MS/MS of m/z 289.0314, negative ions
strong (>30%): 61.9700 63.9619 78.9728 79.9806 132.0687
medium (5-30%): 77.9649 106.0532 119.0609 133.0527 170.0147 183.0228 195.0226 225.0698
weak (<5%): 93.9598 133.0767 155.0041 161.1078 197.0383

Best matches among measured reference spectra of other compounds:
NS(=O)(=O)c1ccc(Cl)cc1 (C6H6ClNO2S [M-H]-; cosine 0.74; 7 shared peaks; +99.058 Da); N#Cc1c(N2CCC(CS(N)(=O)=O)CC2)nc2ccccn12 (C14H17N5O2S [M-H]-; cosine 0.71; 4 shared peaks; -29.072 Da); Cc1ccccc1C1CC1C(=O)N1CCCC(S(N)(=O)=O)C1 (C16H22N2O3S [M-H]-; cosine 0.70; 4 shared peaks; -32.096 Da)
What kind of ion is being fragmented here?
[M-H]-
Which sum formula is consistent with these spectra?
C10H14N2O4S2
Assign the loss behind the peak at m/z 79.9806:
C10H11NO2S
Chemotaxonomic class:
Benzene and substituted derivatives / Sulfanilides
What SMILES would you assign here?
c1cc(N2CCCCS2(=O)=O)ccc1S(N)(=O)=O
Which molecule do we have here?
sultiame
Which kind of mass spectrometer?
Orbitrap ID-X
CE:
60% (normalized)
